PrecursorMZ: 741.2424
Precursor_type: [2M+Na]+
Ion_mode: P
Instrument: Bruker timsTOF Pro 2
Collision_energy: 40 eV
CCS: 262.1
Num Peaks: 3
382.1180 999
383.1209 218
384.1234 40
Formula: C18H18FN3O4
